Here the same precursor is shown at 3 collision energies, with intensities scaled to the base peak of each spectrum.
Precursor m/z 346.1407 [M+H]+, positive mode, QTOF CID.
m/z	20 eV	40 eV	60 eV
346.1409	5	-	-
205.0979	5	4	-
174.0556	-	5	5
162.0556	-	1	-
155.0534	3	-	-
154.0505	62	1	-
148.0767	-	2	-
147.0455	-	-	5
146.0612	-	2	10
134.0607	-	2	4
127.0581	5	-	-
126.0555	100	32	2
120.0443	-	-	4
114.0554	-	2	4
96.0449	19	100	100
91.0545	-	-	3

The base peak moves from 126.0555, C6H8NO2+, at the lowest energy to 96.0449, C5H6NO+, at the highest.
Q: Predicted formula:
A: C17H19N3O5
Q: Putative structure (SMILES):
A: c1cccc2c1N(C(=O)COCc1cc(C)on1)CC(C(=O)NC)O2
